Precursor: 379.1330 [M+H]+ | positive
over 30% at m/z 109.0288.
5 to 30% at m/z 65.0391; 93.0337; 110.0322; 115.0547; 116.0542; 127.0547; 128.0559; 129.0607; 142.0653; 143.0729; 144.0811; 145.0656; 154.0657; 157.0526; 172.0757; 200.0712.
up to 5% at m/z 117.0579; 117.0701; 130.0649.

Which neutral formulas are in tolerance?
C9H22ClF2N8O2P (-0.7 ppm), C18H22N2O5S (+2.1 ppm), C20H20F2O5 (-5.7 ppm); 131 CHNOPSFCl formulas within 10 ppm
Based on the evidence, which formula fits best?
C18H22N2O5S
Annotated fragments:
200.0712 C12H10NO2+; 144.0811 C10H10N+; 143.0729 C10H9N+; 142.0653 C10H8N+; 109.0288 C6H5O2+
Substructures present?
amide, sulfonamide, benzene ring, morpholine, furan
Elucidated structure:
Cc1ccc(C(=O)Nc2ccc(S(=O)(=O)N3CC(C)OC(C)C3)cc2)o1
MS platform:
Bruker timsTOF Pro 2
Which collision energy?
60 eV
CCS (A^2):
195.7
